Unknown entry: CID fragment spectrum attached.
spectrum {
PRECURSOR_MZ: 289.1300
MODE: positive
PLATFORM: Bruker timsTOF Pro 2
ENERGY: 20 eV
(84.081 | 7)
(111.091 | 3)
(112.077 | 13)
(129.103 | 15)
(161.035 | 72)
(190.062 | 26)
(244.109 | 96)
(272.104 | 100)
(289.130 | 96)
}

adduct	[M+H]+
neutral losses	H3N (ammonia) to 272.104; CH3NO (formamide (or NH3 + CO)) to 244.109
formula	C14H16N4O3
smiles	NC(=O)C1CCN(C(=O)c2cc(-c3ccco3)[nH]n2)CC1
